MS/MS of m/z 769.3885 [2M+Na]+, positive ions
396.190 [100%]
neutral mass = 373.2002
formula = C20H27N3O4
fragments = 396.190 C20H27N3NaO4+
instrument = Bruker timsTOF Pro 2
collision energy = 40 eV
ccs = 277.5
